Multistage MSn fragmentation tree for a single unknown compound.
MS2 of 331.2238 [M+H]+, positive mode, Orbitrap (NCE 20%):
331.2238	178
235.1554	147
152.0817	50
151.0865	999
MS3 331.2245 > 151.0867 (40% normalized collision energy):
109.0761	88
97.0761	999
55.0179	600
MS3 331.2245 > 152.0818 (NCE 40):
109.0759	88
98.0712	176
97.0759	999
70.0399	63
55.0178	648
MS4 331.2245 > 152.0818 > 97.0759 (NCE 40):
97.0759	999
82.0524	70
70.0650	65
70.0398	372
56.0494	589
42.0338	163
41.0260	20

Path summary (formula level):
C17H27N6O+ -(C9H16N4)-> C8H11N2O+
C17H27N6O+ -(C10H17N3)-> C7H10N3O+ -(C2HNO)-> C5H9N2+
formula: C17H26N6O
name: 3-(3,5-DIMETHYL-1H-PYRAZOL-1-YL)-1-[2-(4-ETHYL-4H-1,2,4-TRIAZOL-3-YL)PIPERIDIN-1-YL]PROPAN-1-ONE
smiles: CCn1cnnc1C1CCCCN1C(=O)CCn1nc(C)cc1C
